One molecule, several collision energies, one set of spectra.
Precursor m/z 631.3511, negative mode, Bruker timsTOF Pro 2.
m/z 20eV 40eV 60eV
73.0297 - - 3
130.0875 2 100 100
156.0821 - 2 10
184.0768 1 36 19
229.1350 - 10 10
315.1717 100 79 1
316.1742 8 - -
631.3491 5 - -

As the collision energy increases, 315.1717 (C18H23N2O3-) gives way to 130.0875 (C6H12NO2-) as the dominant ion.
Question: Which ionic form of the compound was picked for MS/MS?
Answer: [2M-H]-
Question: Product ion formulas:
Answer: 315.1717 C18H23N2O3-; 229.1350 C14H17N2O-; 184.0768 C12H10NO-; 130.0875 C6H12NO2-
Question: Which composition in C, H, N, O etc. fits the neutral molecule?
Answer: C18H24N2O3
Question: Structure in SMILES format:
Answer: CCc1cccc2c(CC(=O)N(CC)CC(C)C(=O)O)c[nH]c12
